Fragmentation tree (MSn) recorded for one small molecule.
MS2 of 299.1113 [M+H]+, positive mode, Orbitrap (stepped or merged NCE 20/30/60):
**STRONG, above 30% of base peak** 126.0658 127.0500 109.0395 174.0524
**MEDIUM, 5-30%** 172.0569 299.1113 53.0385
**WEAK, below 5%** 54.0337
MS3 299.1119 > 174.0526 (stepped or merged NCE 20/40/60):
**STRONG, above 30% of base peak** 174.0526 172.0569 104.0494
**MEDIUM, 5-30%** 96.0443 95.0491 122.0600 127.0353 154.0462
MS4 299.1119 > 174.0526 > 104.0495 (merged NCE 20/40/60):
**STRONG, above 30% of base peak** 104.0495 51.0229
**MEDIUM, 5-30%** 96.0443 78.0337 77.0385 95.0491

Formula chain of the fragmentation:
C13H14F3N4O+ -(C5H7N3O)-> C8H7F3N+ -(CHF3)-> C7H6N+
Q: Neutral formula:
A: C13H13F3N4O
Q: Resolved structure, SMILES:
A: Cc1cc(C(=O)NC(C)c2ccc(C(F)(F)F)nc2)n[nH]1
